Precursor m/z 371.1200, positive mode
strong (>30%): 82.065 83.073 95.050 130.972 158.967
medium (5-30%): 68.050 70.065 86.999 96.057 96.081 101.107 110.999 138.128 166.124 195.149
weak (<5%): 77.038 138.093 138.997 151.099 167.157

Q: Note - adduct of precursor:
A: [M+H]+
Q: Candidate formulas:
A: C17H23ClN2O3S (+2.5 ppm), C14H22Cl2F2N4O (-3.1 ppm), C23H18N2OS (-3.4 ppm), C13H27N2O4PS2 (-6.1 ppm), C15H22ClF3N2OS (+9.1 ppm); 123 CHNOPSFCl formulas within 10 ppm
Q: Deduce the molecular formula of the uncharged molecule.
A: C17H23ClN2O3S
Q: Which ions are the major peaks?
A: 158.967 C6H4ClOS+, 95.050 C6H7O+, 83.073 C5H9N+
Q: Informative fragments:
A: 70.065 = pyrrolinium (proline/pyrrolidine immonium)
Q: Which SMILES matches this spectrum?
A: NCC1CCN(C(=O)C2(S(=O)(=O)c3ccc(Cl)cc3)CCCC2)C1
Q: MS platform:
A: Bruker timsTOF Pro 2
Q: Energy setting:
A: 60 eV
Q: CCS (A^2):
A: 182.2
